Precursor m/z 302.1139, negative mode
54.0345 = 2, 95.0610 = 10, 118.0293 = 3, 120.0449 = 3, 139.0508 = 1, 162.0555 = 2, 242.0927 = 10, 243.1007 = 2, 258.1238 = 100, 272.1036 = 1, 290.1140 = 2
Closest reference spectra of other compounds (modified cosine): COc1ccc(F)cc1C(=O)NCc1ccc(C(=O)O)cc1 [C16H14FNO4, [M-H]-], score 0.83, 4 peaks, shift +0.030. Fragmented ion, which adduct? [M-H]-. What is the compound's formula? C15H17N3O4. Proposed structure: COc1ccc(C(NC(=O)c2cc(C)nn2C)C(=O)O)cc1. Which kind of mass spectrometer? Orbitrap ID-X. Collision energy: NCE 15.
